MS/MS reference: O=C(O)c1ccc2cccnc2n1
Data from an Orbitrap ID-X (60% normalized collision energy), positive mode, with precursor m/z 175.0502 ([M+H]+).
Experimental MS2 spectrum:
147.0549, 0.67
129.0444, 1.00
121.0393, 0.02
120.0441, 0.51
102.0335, 0.24
92.0491, 0.41
75.0226, 0.04
